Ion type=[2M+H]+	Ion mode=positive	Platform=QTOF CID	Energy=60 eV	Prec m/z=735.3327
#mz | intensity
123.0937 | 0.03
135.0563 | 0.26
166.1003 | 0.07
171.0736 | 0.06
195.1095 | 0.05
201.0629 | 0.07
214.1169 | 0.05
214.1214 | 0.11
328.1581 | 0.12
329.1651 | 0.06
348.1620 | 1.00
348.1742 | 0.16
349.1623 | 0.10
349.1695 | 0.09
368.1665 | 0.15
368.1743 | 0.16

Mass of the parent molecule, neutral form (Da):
367.1620
Molecular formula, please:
C17H20F3N5O
Report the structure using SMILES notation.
Cc1ccncc1NC(=O)N(C)CC1CCc2nc(C(F)(F)F)cn2C1
